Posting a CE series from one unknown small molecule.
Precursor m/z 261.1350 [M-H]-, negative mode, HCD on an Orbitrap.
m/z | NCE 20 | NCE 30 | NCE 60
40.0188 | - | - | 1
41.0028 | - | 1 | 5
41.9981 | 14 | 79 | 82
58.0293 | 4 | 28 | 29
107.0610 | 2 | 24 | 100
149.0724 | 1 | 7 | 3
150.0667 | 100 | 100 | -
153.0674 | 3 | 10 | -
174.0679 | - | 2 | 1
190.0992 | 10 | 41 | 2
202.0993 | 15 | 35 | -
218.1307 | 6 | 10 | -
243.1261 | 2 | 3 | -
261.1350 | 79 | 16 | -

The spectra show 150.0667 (C7H8N3O-) as the strongest signal at low energy, with 107.0610 (C6H7N2-) taking its place at high energy.
1. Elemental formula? C13H18N4O2
2. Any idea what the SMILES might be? Cc1ncc(C(=O)NC2(CC(N)=O)CCC2)c(C)n1
